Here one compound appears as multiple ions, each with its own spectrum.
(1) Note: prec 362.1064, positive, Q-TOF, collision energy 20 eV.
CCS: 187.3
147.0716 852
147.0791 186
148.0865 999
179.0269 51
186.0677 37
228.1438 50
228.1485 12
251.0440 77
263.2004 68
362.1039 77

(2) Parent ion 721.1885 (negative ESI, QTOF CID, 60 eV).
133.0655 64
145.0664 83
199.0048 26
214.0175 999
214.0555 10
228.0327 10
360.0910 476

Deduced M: 361.0991 from 362.1064 as [M+H]+; 361.0979 from 721.1885 as [2M-H]-.
1. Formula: C18H19NO5S
2. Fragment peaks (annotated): from the [M+H]+ precursor, 147.0791 C10H11O+
3. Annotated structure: O=S(=O)(NCC1CCOc2ccccc21)c1cccc2c1OCCO2
